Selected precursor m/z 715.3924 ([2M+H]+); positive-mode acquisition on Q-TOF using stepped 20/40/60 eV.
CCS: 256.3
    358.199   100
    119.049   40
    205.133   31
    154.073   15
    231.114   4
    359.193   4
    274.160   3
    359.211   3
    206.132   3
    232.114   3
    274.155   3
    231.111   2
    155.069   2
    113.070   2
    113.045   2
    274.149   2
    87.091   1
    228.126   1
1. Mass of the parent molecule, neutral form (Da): 357.1913
2. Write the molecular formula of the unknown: C17H23N7O2
3. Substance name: N-[1-(1-methyl-1H-1,2,3,4-tetrazol-5-yl)ethyl]-4-(4-methylbenzoyl)piperazine-1-carboxamide
4. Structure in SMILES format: Cc1ccc(C(=O)N2CCN(C(=O)NC(C)c3nnnn3C)CC2)cc1
